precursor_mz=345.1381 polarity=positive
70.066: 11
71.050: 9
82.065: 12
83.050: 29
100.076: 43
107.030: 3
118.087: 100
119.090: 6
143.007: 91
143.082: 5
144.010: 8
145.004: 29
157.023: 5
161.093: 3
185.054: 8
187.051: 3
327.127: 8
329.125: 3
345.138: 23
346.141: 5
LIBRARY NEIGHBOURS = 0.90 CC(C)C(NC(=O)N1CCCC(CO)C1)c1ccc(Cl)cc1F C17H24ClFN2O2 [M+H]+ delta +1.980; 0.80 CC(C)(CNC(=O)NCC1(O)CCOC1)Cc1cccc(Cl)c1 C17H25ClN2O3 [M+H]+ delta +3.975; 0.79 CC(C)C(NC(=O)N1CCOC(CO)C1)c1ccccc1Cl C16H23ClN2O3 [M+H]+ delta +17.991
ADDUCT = [M+H]+
NEUTRAL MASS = 344.1303
FORMULA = C16H22ClFN2O3
FRAGMENTS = 327.127 C16H21ClFN2O2+; 143.007 C7H5ClF+; 118.087 C5H12NO2+; 100.076 C5H10NO+; 83.050 C5H7O+; 82.065 C5H8N+; 71.050 C4H7O+; 70.066 C4H8N+
SMILES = CC(C)C(NC(=O)NCC1(O)CCOC1)c1ccc(Cl)cc1F
INSTRUMENT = Bruker timsTOF Pro 2
COLLISION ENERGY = stepped 20/40/60 eV
CCS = 179.8
